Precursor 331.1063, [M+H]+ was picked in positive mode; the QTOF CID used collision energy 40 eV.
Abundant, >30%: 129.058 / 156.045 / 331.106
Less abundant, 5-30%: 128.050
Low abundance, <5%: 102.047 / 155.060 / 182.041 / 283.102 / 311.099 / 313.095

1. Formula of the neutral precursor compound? C18H13F3N2O
2. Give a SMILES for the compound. Cc1ccc(C(F)(F)F)cc1NC(=O)c1ccc2ncccc2c1
